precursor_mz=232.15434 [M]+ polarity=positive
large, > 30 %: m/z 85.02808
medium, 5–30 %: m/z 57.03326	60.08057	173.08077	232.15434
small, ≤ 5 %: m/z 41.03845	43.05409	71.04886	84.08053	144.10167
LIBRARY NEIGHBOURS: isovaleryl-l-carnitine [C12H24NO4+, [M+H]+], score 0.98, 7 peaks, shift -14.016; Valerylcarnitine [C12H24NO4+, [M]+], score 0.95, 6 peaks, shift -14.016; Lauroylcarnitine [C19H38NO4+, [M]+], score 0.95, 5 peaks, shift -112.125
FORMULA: C11H22NO4+
NEUTRAL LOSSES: C3H9N (trimethylamine) to 173.08077
DIAGNOSTIC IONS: 85.02808 = acylcarnitine marker; 60.08057 = protonated trimethylamine
NP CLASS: Fatty acids; Fatty esters
SMILES: CCCC(=O)OC(CC(=O)O)C[N+](C)(C)C
NAME: O-Butanoylcarnitine
INSTRUMENT: Orbitrap ID-X, MSn scans merged into one pseudo-MS2
COLLISION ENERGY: NCE 20/30/40/60 merged
